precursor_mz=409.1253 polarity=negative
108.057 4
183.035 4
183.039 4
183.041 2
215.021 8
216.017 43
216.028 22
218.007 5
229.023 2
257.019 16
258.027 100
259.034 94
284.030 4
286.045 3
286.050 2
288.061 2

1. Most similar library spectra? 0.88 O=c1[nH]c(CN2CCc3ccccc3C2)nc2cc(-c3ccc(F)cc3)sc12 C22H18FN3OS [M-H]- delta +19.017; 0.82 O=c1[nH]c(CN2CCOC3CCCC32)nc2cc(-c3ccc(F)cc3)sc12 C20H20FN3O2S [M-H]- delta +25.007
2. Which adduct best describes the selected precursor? [M-H]-
3. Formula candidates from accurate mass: C20H19FN6OS (+0.2 ppm), C17H28FO6PS (-0.6 ppm), C16H21F3N2O7 (+6.1 ppm); 198 CHNOPSFCl formulas within 10 ppm
4. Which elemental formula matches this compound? C20H19FN6OS
5. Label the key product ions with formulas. 284.030 C14H7FN3OS-, 259.034 C13H8FN2OS-, 257.019 C13H6FN2OS-, 216.017 C11H5FN2S-, 108.057 C5H6N3-
6. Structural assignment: CN(Cc1nc2cc(-c3ccc(F)cc3)sc2c(=O)[nH]1)Cc1nnc2n1CCC2
7. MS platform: Bruker timsTOF Pro 2
8. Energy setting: 60 eV
9. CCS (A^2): 202.7
